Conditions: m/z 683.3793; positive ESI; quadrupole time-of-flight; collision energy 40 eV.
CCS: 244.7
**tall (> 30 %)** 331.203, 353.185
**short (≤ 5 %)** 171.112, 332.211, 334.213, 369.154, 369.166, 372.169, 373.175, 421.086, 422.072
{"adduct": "[2M+Na]+", "neutral_mass": "330.1943", "formula": "C19H26N2O3", "fragments": "353.185 C19H26N2NaO3+, 171.112 C8H15N2O2+", "smiles": "Cc1cc(C)c(CC(=O)N2CCC(CN3CCOC3=O)C2)c(C)c1", "name": "3-({1-[2-(2,4,6-trimethylphenyl)acetyl]pyrrolidin-3-yl}methyl)-1,3-oxazolidin-2-one"}
